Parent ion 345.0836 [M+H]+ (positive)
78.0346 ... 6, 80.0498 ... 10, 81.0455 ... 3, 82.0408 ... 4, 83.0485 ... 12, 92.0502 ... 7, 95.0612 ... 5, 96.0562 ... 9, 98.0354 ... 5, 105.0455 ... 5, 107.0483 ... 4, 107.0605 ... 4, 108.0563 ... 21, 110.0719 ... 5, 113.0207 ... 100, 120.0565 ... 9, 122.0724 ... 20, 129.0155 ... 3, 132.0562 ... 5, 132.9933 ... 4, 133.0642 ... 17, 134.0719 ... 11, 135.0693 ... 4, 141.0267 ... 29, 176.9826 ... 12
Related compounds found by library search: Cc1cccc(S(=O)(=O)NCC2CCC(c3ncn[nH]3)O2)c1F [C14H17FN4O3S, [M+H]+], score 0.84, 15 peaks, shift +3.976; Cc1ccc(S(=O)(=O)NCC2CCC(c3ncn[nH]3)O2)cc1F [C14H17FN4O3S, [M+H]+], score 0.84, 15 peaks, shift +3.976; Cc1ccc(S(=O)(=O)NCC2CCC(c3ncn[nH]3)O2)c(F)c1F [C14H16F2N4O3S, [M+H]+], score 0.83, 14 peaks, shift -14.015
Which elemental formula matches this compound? C13H14F2N4O3S
Fragment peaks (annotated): 176.9826 C6H3F2O2S+; 132.0562 C7H6N3+; 113.0207 C6H3F2+; 107.0605 C6H7N2+; 98.0354 C3H4N3O+; 96.0562 C4H6N3+; 83.0485 C5H7O+; 80.0498 C5H6N+
Annotated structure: O=S(=O)(NCC1CCC(c2ncn[nH]2)O1)c1cccc(F)c1F
Title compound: 2,3-difluoro-N-{[(2R,5S)-5-(1H-1,2,4-triazol-5-yl)oxolan-2-yl]methyl}benzene-1-sulfonamide
Instrument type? Bruker timsTOF Pro 2
Energy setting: 60 eV
CCS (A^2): 172.2
